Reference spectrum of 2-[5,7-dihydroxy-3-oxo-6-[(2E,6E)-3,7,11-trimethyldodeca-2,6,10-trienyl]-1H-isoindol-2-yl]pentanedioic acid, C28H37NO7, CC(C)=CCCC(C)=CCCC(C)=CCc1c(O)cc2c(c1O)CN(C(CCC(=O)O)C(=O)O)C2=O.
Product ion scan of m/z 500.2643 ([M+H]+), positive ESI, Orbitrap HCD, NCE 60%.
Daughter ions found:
strong (30-100%) | 216.066 [C12H10NO3+]
medium (5-30%) | 69.070 [C5H9+]; 81.070 [C6H9+]; 95.085 [C7H11+]; 178.050 [C9H8NO3+]; 188.071 [C11H10NO2+]; 218.081 [C12H12NO3+]; 228.066 [C13H10NO3+]; 242.082 [C14H12NO3+]
weak (0-5%) | 161.060 [C10H9O2+]; 204.066 [C11H10NO3+]; 270.113 [C16H16NO3+]
